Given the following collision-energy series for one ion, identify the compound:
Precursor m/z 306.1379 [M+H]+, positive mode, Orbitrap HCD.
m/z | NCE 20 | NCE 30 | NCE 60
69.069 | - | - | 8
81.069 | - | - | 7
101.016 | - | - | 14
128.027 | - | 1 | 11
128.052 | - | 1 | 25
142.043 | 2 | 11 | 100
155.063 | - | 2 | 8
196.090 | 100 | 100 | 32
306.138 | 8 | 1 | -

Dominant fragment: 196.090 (C9H14N3S+) at low energy, 142.043 (C5H8N3S+) at high energy.
Formula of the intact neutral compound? C14H19N5OS. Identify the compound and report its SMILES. n1c(C)nsc1N1CCCC(COc2ncc(C)cn2)C1.
